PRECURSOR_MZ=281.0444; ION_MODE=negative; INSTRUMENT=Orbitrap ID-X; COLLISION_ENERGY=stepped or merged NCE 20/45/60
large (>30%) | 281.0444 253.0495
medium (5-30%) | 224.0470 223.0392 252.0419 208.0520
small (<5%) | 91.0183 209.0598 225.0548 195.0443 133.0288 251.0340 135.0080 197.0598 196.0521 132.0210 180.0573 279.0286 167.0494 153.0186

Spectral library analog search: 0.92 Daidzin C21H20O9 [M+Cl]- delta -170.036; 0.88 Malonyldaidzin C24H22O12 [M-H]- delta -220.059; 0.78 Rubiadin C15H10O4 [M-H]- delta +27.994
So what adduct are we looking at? [M-H]-
What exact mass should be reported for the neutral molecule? 282.0528
Anyone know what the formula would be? C16H10O5
Annotated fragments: 253.0495 C15H9O4-; 252.0419 C15H8O4-; 225.0548 C14H9O3-; 224.0470 C14H8O3-; 223.0392 C14H7O3-; 209.0598 C14H9O2-; 208.0520 C14H8O2-; 91.0183 C6H3O-
Chemical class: Phenylpropanoids and polyketides > Isoflavonoids
Biosynthetic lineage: Shikimates and Phenylpropanoids > Isoflavonoids > Isoflavones
Compound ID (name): Pseudobaptigenin
Assigned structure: O=c1c(-c2ccc3c(c2)OCO3)coc2cc(O)ccc12
Common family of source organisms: Fabaceae
